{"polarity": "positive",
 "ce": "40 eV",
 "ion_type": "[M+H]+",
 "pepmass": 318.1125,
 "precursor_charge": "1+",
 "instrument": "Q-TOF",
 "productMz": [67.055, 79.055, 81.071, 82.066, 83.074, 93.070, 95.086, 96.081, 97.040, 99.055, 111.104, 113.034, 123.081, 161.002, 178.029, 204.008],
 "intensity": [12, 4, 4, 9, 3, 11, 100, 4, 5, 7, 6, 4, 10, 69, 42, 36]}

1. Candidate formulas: C8H15F4N7S (+2.0 ppm), C12H19N3O5S (+2.2 ppm), C11H24ClNO5S (-3.6 ppm), C10H21FNO7P (+4.0 ppm); 54 CHNOPSFCl formulas within 10 ppm
2. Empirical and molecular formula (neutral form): C12H19N3O5S
3. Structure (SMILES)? Cc1onc(N)c1S(=O)(=O)NC1CCCCCC1C(=O)O
